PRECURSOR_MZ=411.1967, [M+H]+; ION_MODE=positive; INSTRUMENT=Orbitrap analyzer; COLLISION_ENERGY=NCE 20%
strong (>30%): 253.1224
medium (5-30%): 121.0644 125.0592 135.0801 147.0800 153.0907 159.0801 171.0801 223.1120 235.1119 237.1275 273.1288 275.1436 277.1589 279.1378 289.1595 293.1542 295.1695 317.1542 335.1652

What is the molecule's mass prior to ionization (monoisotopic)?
410.1905
What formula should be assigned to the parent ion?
C22H29F2O5+
Top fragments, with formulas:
335.1652 C19H24FO4+, 289.1595 C18H22FO2+, 273.1288 C17H18FO2+, 253.1224 C17H17O2+, 153.0907 C9H13O2+, 147.0800 C10H11O+, 135.0801 C9H11O+, 121.0644 C8H9O+
What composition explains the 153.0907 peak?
C9H13O2+
What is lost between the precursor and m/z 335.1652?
C3H5FO
What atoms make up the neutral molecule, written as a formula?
C22H28F2O5
Note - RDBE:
8
Which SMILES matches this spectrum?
CC1CC2C3CC(F)C4=CC(=O)C=CC4(C)C3(F)C(O)CC2(C)C1(O)C(=O)CO
